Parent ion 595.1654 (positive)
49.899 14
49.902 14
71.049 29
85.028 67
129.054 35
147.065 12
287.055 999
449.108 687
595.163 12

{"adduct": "[M+H]+", "formula": "C27H30O15", "class": "Flavonoids / Flavonoid glycosides", "np_class": "Shikimates and Phenylpropanoids; Flavonoids", "groups": "phenol; alcohol; glycoside; benzene ring", "smiles": "Oc1cc(-c2cc(=O)c3c(O)cc(OC4OC(COC5OC(C)C(O)C(O)C5O)C(O)C(O)C4O)cc3o2)ccc1O", "name": "Luteolin 7-rutinoside", "reported_from": "Mentha x piperita, Cynara cardunculus, Trachycarpus wagnerianus, Trachycarpus fortunei, among others", "instrument": "Orbitrap ID-X", "collision_energy": "20% (normalized)"}
